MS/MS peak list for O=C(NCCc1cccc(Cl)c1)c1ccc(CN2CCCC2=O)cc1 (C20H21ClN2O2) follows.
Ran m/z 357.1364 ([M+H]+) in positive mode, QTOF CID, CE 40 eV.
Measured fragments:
70.0655 6
89.0388 7
90.0465 5
91.0545 17
98.0603 18
103.0545 12
105.0342 4
106.0655 96
118.0416 52
134.0605 100
139.0315 14
174.0919 20
194.1095 4
202.0867 97
215.0627 13
243.0577 5
244.0894 9
272.0838 5
CCS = 190.8
